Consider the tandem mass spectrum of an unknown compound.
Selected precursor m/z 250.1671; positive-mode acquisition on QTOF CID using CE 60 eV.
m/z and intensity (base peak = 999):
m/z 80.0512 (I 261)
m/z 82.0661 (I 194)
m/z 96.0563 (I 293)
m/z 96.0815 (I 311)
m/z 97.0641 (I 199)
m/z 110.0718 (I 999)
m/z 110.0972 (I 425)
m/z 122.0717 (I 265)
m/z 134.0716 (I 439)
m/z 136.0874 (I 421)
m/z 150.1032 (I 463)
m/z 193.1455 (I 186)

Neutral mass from [M+H]+: 250.1671 - 1.0073 = 249.1598 Da.
Accurate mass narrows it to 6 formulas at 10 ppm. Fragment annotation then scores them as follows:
C9H20FN5O2 -1.1 ppm, 35%
C10H24N3O2P -3.2 ppm, 29%
C12H19N5O +3.5 ppm, 100%
Top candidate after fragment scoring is C12H19N5O at +3.5 ppm with RDBE 6.
Taking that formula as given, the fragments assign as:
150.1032 C8H12N3+, loss of C4H8N2O
136.0874 C7H10N3+, loss of C5H10N2O
134.0716 C7H8N3+, loss of C5H12N2O
110.0972 C7H12N+, loss of C5H8N4O
110.0718 C5H8N3+, loss of C7H12N2O
96.0815 C6H10N+, loss of C6H10N4O
96.0563 C4H6N3+, loss of C8H14N2O
Interpreted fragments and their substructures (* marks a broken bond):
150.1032 *CCCC(C*)c1n[nH]c(C)n1
96.0563 *C(*)c1n[nH]c(C)n1
Compound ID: 3-[3-(5-methyl-1H-1,2,4-triazol-3-yl)piperidin-1-yl]pyrrolidin-2-one; molecular formula C12H19N5O; SMILES Cc1nc(C2CCCN(C3CCNC3=O)C2)n[nH]1
